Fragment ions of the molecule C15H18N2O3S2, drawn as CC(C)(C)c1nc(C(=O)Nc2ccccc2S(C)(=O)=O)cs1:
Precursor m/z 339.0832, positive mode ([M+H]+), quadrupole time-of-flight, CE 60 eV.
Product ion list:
83.991:24 111.986:42 140.054:3 159.015:3 168.049:100
Collision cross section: 179.9
